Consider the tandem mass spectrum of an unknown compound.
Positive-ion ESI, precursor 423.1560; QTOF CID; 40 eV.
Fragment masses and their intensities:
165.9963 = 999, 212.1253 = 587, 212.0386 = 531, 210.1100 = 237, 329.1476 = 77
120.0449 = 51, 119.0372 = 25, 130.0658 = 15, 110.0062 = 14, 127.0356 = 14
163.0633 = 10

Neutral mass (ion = [M+H]+): 423.1560 - 1.0073 = 422.1487 Da.
Formula: C21H24F2N2O3S, +2.7 ppm, RDBE 10 (one of 204 candidates at 10 ppm).
Key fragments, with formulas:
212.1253 C12H16F2N+, loss of C9H9NO3S
212.0386 C9H10NO3S+, loss of C12H15F2N
210.1100 C12H14F2N+, loss of C9H11NO3S
120.0449 C7H6NO+, loss of C14H19F2NO2S
It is N-(2-{4-[(3,4-difluorophenyl)methyl]piperidine-1-carbonyl}phenyl)ethane-1-sulfonamide, C21H24F2N2O3S; SMILES string CCS(=O)(=O)Nc1ccccc1C(=O)N1CCC(Cc2ccc(F)c(F)c2)CC1.
